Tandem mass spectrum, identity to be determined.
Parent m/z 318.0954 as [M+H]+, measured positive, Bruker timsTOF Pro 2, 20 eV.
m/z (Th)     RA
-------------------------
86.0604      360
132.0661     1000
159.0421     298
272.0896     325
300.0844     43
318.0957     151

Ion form [M+H]+; neutral M computed as 318.0954 - 1.0073 = 317.0881.
Elemental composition C14H14F3NO4 (+2.0 ppm, RDBE 7), picked from 61 formulas within 10 ppm.
Explaining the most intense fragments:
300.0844 C14H13F3NO3+, loss of water (H2O)
272.0896 C13H13F3NO2+, loss of formic acid (or H2O + CO) (CH2O2)
159.0421 C8H6F3+, loss of C6H9NO4
132.0661 C5H10NO3+, loss of C9H5F3O
86.0604 C4H8NO+, loss of C10H7F3O3
Fragment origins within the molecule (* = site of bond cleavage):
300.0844 *C(=O)C1COCCN1C(=O)Cc1cccc(C(F)(F)F)c1
272.0896 *C1COCCN1C(=O)Cc1cccc(C(F)(F)F)c1
159.0421 *Cc1cccc(C(F)(F)F)c1
132.0661 *N1CCOCC1C(=O)O
Spectrum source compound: O=C(O)C1COCCN1C(=O)Cc1cccc(C(F)(F)F)c1, C14H14F3NO4.
